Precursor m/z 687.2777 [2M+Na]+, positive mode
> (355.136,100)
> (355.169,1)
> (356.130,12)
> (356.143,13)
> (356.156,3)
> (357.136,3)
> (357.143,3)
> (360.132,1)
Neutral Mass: 332.1449
Formula: C17H18F2N4O
Instrument: Bruker timsTOF Pro 2
Collision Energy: 40 eV
Ccs: 253.8
